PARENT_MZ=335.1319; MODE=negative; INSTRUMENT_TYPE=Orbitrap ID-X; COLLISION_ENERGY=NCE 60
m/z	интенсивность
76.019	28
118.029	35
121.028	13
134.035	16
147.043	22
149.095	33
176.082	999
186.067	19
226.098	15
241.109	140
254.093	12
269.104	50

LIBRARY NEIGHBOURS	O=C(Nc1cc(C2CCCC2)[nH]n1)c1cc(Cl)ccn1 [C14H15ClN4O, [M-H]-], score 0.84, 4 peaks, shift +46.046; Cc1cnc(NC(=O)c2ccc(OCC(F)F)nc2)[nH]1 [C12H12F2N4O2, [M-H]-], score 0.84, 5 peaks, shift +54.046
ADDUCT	[M-H]-
FORMULA	C16H18F2N4O2
NAME	N-(5-cyclopentyl-1H-pyrazol-3-yl)-6-(2,2-difluoroethoxy)pyridine-3-carboxamide
SMILES	O=C(Nc1cc(C2CCCC2)[nH]n1)c1ccc(OCC(F)F)nc1
